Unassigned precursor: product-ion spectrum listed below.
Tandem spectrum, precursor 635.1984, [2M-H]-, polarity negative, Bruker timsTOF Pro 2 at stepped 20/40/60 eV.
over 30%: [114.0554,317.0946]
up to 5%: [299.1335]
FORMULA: C16H15FN2O4
NAME: 1-{2-[2-(4-fluorophenyl)-1,3-oxazol-4-yl]acetyl}pyrrolidine-2-carboxylic acid
SMILES: O=C(O)C1CCCN1C(=O)Cc1coc(-c2ccc(F)cc2)n1
